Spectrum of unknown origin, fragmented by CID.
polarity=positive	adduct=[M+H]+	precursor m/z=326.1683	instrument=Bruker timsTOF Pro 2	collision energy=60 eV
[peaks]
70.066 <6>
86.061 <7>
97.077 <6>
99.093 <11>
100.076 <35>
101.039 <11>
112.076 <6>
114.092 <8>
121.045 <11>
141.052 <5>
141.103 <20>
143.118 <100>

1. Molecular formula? C16H21F2N3O2
2. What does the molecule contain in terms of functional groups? tertiary amine; urea; benzene ring; piperazine; morpholine; aryl fluoride
3. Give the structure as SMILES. O=C(NCCc1cc(F)ccc1F)N1CCN2CCOCC2C1
